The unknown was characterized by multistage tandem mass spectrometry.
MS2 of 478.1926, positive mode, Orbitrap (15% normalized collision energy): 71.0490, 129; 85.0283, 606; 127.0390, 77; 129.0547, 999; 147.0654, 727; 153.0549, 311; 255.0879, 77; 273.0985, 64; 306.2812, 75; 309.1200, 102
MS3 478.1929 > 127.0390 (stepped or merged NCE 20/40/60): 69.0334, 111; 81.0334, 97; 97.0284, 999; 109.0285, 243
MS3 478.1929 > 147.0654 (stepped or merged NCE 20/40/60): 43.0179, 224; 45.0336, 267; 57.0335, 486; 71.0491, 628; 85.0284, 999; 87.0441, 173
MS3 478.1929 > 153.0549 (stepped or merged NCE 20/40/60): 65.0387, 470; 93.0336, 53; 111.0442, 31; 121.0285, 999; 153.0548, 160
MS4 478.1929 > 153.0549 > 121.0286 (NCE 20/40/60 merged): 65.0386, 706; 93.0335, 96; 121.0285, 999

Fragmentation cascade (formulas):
C20H32NO12+ -(C14H25NO9)-> C6H7O3+
C20H32NO12+ -(C14H21NO8)-> C6H11O4+
C20H32NO12+ -(C12H23NO9)-> C8H9O3+ -(CH4O)-> C7H5O2+
Question: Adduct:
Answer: [M+NH4]+
Question: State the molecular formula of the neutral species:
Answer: C20H28O12
Question: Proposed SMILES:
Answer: COC(=O)c1ccccc1OC1OC(CO)C(O)C(O)C1OC1OC(C)C(O)C(O)C1O
